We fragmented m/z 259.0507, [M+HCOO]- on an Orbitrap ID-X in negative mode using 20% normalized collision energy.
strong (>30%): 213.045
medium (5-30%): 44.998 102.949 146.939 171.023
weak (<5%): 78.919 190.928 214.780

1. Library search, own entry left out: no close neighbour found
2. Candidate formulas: C7H10N4O2S (+0.2 ppm), C5H4F2N8 (-0.9 ppm), C6H12ClFN2O3 (+2.1 ppm), C5H12FN2O4P (+2.9 ppm); 8 CHNOPSFCl formulas within 5 ppm
3. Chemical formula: C7H10N4O2S
4. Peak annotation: 213.045 C7H9N4O2S-
